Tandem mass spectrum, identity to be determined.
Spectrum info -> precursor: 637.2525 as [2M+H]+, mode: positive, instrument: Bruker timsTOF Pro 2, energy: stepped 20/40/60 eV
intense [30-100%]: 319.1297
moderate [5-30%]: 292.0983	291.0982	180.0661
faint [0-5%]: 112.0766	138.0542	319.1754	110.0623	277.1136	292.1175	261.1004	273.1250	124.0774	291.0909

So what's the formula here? C16H18N2O5
Elucidated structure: Cc1cc(OCC(=O)O)ccc1NC(=O)Cc1c(C)noc1C
